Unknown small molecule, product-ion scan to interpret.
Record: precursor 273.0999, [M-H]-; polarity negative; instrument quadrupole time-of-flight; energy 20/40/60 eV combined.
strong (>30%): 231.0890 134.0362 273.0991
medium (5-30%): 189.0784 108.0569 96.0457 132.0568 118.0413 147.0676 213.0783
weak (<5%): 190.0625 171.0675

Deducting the [M-H]- adduct from the precursor gives 273.0999 + 1.0073 = 274.1072 Da.
Neutral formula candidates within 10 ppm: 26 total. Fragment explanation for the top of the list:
C13H14N4O3 +2.1 ppm, 100%
C11H19N2O4P -3.9 ppm, 100%
C12H19ClN2O3 -4.5 ppm, 100%
Parsimony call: C13H14N4O3 (+2.1 ppm, RDBE 9) beats C11H19N2O4P, which covers the fragments equally but needs more heteroatom kinds.
Assigned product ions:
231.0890 C11H11N4O2-, loss of ketene (C2H2O)
189.0784 C9H9N4O-, loss of C4H4O2
134.0362 C6H4N3O-, loss of C7H9NO2
108.0569 C5H6N3-, loss of C8H7NO3
96.0457 C5H6NO-, loss of C8H7N3O2
Everything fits N-(3-acetamidopyridin-2-yl)-3,5-dimethyl-1,2-oxazole-4-carboxamide, C13H14N4O3, SMILES c1cnc(NC(=O)c2c(C)noc2C)c(NC(C)=O)c1.
